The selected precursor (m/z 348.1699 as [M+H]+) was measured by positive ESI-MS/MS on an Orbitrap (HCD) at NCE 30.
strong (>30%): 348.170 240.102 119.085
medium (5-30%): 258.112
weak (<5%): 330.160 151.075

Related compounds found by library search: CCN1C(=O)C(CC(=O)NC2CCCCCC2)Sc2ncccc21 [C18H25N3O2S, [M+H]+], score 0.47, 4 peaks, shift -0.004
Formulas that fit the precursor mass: C11H27FN3O6P (+1.4 ppm), C21H21N3O2 (-2.2 ppm), C14H18FN9O (+2.3 ppm), C15H26ClF4NO (-3.7 ppm); 25 CHNOPSFCl formulas within 5 ppm
Write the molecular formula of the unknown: C21H21N3O2
2D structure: Cc1ccc(C)c(Cn2cccc(C(=O)Nc3cccc(C)n3)c2=O)c1
